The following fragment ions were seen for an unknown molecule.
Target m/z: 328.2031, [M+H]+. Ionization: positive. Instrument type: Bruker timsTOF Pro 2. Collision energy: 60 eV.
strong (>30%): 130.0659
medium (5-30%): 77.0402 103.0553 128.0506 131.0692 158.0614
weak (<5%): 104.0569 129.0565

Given [M+H]+, one obtains M = 328.2031 - 1.0073 = 327.1958 Da.
26 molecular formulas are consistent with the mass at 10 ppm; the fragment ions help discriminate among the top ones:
C12H25N9S +1.4 ppm, 71%
C19H25N3O2 +3.5 ppm, 88%
C12H22FN9O +8.2 ppm, 82%
C24H25N -8.8 ppm, 76%
C19H25N3O2 was retained as the molecular formula: +3.5 ppm, RDBE 9, best fragment agreement.
Here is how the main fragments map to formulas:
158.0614 C10H8NO+, loss of C9H18N2O
130.0659 C9H8N+, loss of C10H18N2O2
128.0506 C9H6N+, loss of C10H20N2O2
77.0402 C6H5+, loss of C13H21N3O2; phenyl
The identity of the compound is CC1C(N2CCOCC2)CCN1C(=O)c1cccc2c1ccn2C, formula C19H25N3O2.
